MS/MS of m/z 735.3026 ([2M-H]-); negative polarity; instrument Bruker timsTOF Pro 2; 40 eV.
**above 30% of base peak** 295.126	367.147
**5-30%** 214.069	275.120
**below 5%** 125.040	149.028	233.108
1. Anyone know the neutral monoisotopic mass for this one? 368.1548
2. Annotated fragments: 367.147 C18H21F2N2O4-; 295.126 C15H17F2N2O2-; 275.120 C15H16FN2O2-; 214.069 C10H10F2NO2-
3. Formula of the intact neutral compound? C18H22F2N2O4
4. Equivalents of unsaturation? 8
5. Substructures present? carboxylic acid; amide; benzene ring; piperidine; aryl fluoride
6. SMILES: CC(=O)N1CCC(C(=O)N(CCC(=O)O)Cc2cccc(F)c2F)CC1
7. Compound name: 3-[1-(1-acetylpiperidin-4-yl)-N-[(2,3-difluorophenyl)methyl]formamido]propanoic acid
